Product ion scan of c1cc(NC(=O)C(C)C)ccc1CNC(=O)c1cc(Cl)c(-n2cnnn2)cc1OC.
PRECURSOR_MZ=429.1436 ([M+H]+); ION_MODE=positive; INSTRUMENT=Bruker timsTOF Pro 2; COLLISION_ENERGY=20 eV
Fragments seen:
106.0656 100
176.1076 84
209.0117 24
164.1078 12
226.0389 9
211.0050 4
